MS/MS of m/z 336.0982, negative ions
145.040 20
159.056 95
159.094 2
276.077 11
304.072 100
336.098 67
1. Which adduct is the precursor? [M-H]-
2. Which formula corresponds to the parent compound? C18H15N3O4
3. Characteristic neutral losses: CH4O (methanol) to 304.072
4. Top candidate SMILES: COC(=O)c1ccccc1NC(=O)Cn1cnc2ccccc2c1=O
5. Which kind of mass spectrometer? Bruker timsTOF Pro 2
6. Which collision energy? 20 eV
7. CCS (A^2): 178.1
